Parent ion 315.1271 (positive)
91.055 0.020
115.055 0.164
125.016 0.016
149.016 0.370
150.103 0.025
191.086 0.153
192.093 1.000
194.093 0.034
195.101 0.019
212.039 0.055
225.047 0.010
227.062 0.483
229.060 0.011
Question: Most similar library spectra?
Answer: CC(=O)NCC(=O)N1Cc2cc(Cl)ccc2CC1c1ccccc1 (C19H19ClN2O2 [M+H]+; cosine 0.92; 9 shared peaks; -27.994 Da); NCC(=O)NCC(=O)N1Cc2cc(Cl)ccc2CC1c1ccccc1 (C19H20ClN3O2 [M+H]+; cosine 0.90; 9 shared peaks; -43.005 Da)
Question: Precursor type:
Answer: [M+H]+
Question: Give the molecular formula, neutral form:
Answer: C18H19ClN2O
Question: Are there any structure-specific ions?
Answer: 91.055 = benzyl/tropylium
Question: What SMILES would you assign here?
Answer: NCCC(=O)N1Cc2cc(Cl)ccc2CC1c1ccccc1
Question: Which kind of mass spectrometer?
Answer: Bruker timsTOF Pro 2
Question: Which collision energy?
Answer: 40 eV
Question: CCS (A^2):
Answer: 178.9
